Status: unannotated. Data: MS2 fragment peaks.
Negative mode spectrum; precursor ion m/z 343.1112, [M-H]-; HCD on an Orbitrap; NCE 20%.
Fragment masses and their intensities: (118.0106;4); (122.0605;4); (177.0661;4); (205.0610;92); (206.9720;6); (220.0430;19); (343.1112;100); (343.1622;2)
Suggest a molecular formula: C18H20N2O3S. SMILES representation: COc1cccc(NC(=O)CNC(=O)c2cc3c(s2)CCCC3)c1.
